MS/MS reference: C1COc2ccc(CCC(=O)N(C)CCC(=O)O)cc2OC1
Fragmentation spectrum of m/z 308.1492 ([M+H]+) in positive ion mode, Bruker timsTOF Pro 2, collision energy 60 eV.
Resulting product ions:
ms2:
  77.039: 174  # C6H5+
  79.055: 75  # C6H7+
  91.055: 89  # C7H7+
  105.034: 103  # C7H5O+
  107.050: 68  # C7H7O+
  115.055: 50  # C9H7+
  117.071: 70  # C9H9+
  119.050: 20  # C8H7O+
  123.045: 295  # C7H7O2+
  135.045: 999  # C8H7O2+
  135.081: 34  # C9H11O+
  163.077: 318  # C10H11O2+
CCS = 163.7
